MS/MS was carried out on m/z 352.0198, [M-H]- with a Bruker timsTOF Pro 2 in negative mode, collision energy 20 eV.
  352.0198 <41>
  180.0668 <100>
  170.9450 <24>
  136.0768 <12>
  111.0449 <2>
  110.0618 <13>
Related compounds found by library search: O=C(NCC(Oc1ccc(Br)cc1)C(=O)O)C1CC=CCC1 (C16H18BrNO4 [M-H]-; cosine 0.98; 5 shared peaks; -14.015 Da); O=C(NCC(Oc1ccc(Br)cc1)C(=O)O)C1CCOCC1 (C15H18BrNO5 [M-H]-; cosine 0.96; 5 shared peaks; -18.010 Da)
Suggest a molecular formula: C15H16BrNO4
Major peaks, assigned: 180.0668 C9H10NO3-; 170.9450 C6H4BrO-; 136.0768 C8H10NO-; 110.0618 C6H8NO-
Chemical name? 2-(4-bromophenoxy)-3-[(cyclopent-3-en-1-yl)formamido]propanoic acid
Any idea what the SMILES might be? O=C(NCC(Oc1ccc(Br)cc1)C(=O)O)C1CC=CC1
